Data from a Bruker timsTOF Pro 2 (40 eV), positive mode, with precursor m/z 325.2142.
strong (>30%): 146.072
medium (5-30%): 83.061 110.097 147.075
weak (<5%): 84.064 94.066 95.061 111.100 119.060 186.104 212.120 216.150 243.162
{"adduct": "[M+H]+", "formula": "C18H24N6", "smiles": "CN(CC1CCCN(C)C1c1cncn1C)c1ccnc(C#N)c1"}
